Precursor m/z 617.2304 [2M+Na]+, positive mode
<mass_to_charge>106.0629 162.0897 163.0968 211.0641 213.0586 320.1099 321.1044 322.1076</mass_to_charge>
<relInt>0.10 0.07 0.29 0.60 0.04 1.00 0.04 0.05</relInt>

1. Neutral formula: C15H20FNO2S
2. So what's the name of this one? N-cyclopentyl-2-[(4-fluorophenyl)methanesulfinyl]propanamide
3. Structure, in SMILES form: CC(C(=O)NC1CCCC1)S(=O)Cc1ccc(F)cc1
4. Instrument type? Bruker timsTOF Pro 2
5. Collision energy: 20/40/60 eV combined
6. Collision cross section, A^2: 251.3
